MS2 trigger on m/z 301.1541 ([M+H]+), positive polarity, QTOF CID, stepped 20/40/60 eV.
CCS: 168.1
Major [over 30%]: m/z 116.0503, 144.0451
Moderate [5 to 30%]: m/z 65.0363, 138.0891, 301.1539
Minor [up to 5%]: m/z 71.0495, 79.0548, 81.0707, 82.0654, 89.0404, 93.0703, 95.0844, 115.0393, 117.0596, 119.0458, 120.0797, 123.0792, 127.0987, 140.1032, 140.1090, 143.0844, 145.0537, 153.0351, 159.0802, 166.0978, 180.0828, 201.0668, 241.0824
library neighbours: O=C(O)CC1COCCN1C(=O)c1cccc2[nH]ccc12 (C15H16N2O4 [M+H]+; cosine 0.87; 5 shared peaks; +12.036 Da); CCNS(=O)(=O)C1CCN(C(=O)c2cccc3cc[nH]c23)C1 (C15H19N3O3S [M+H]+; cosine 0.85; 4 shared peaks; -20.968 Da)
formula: C17H20N2O3
fragments: 144.0451 C9H6NO+, 138.0891 C8H12NO+, 123.0792 C8H11O+, 116.0503 C8H6N+, 71.0495 C4H7O+
smiles: O=C(O)CCC1CCCN(C(=O)c2cccc3[nH]ccc23)C1
